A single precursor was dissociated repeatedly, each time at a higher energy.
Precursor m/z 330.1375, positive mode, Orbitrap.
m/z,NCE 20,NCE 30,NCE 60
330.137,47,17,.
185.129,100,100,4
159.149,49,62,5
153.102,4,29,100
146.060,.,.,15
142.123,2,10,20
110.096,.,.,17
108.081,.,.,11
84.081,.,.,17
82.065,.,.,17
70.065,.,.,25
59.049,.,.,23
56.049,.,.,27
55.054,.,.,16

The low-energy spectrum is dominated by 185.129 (C9H17N2O2+), the high-energy spectrum by 153.102 (C8H13N2O+).
{"adduct": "[M+H]+", "fragments": "185.129 C9H17N2O2+, 159.149 C8H19N2O+, 153.102 C8H13N2O+, 142.123 C8H16NO+, 110.096 C7H12N+, 108.081 C7H10N+, 84.081 C5H10N+, 82.065 C5H8N+", "formula": "C15H21ClFN3O2", "smiles": "COCCN1CCC(CNC(=O)Nc2ccc(F)c(Cl)c2)C1"}
